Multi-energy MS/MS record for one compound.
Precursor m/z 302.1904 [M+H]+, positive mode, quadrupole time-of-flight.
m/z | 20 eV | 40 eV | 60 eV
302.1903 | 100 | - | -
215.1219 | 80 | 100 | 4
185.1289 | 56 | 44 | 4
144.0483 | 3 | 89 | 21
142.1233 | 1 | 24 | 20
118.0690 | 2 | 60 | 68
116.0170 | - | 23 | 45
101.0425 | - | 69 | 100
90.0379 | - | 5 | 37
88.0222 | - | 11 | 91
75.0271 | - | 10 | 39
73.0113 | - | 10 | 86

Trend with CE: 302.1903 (C14H28N3O2S+) dominant early, 101.0425 (C5H9S+) dominant late.
Q: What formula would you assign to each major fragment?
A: 215.1219 C10H19N2OS+, 185.1289 C9H17N2O2+, 144.0483 C6H10NOS+, 142.1233 C8H16NO+, 118.0690 C5H12NS+, 116.0170 C4H6NOS+, 101.0425 C5H9S+, 90.0379 C3H8NS+
Q: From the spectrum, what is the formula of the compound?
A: C14H27N3O2S
Q: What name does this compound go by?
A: N-[3-(morpholin-4-yl)butan-2-yl]-1,4-thiazepane-4-carboxamide
Q: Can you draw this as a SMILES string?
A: CC(NC(=O)N1CCCSCC1)C(C)N1CCOCC1
